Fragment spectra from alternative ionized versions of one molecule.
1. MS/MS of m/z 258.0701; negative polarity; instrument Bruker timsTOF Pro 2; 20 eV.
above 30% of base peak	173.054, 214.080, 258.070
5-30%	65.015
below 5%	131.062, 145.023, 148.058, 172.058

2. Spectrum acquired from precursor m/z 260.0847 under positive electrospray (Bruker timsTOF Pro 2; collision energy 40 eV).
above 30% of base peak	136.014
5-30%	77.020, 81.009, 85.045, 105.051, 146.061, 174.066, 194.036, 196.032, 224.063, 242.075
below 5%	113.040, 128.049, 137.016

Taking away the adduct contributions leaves 259.0774 from 258.0701 as [M-H]-, 259.0774 from 260.0847 as [M+H]+.
Formula: C10H11F2N3O3
Fragments: from the [M-H]- precursor, 214.080 C9H10F2N3O-; 148.058 C6H8F2NO-; 65.015 C3HN2-
Smiles: O=C(O)c1cc(NC(=O)C2(C(F)F)CCC2)n[nH]1
